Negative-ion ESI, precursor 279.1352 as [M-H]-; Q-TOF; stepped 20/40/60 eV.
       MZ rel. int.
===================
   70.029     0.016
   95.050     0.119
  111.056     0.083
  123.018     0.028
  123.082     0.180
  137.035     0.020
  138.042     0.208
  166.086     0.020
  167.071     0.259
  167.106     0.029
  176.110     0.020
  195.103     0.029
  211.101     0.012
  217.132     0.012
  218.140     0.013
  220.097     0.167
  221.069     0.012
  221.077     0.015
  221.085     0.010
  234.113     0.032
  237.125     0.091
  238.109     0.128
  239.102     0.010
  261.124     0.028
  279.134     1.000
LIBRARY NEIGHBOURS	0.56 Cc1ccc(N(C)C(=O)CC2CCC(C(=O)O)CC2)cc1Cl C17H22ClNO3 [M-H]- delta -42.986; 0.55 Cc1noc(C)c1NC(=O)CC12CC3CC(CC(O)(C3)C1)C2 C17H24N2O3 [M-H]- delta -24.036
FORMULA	C14H20N2O4
NEUTRAL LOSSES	C2H3N (acetonitrile) to 238.109
SMILES	Cc1noc(C)c1NC(=O)CC1CCC(C(=O)O)CC1
